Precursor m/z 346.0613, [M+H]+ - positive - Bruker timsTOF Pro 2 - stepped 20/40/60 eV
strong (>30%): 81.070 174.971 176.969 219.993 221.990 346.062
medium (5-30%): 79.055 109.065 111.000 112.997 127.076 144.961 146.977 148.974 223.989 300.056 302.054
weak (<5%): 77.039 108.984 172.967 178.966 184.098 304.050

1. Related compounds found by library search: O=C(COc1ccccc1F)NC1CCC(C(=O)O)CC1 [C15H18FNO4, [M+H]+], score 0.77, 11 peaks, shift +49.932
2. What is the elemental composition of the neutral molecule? C15H17Cl2NO4
3. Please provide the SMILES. O=C(COc1cc(Cl)ccc1Cl)NC1CCC(C(=O)O)CC1
